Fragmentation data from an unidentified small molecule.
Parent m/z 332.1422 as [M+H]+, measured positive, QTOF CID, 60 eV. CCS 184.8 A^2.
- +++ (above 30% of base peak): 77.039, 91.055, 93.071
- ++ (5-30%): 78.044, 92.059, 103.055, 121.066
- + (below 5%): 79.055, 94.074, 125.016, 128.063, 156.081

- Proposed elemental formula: C19H22ClNO2
- Tentative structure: OCc1ccc(CN2CC(CO)C(c3ccc(Cl)cc3)C2)cc1
- Best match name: [(3S,4R)-4-(4-chlorophenyl)-1-{[4-(hydroxymethyl)phenyl]methyl}pyrrolidin-3-yl]methanol
